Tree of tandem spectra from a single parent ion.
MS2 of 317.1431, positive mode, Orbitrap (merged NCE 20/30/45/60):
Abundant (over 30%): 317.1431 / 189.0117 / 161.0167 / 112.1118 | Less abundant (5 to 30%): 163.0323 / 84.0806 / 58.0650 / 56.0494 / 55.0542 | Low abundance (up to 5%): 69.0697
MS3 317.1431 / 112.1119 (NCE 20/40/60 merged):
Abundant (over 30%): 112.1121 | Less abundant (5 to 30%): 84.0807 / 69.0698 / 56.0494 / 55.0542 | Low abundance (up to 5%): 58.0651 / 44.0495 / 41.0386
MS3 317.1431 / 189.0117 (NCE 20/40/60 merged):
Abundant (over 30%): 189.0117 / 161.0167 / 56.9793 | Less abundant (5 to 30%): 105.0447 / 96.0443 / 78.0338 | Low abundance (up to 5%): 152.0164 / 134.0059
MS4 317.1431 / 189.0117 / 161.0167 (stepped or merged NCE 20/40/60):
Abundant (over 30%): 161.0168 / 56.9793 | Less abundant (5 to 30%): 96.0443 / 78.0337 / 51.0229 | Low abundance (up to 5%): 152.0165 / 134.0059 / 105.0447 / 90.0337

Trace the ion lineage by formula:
C16H21N4OS+, minus C9H7N3OS gives C7H14N+
C16H21N4OS+, minus C7H16N2 gives C9H5N2OS+, minus CO gives C8H5N2S+
Ion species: [M+H]+. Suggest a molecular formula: C16H20N4OS. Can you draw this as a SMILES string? CCN1CCC(NC(=O)c2cnc(-c3ccccn3)s2)CC1.
